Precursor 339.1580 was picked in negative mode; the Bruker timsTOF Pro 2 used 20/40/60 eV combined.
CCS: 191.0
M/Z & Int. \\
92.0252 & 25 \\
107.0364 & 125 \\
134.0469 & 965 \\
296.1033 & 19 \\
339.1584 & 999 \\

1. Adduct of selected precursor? [M-H]-
2. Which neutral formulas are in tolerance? C14H29FN2O2S2 (-0.5 ppm), C14H29O7P (+0.5 ppm), C17H20N6O2 (+1.5 ppm), C16H33ClOS2 (-2.5 ppm), C14H26F2N2O3S (+6.0 ppm); 49 CHNOPSFCl formulas within 10 ppm
3. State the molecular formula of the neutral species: C17H20N6O2
4. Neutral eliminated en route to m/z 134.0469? C12H15NO2
5. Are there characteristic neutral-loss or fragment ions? 134.0469 = deprotonated adenine
6. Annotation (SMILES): CC(C)Oc1cccc(NC(=O)C(C)n2cnc3c(N)ncnc32)c1
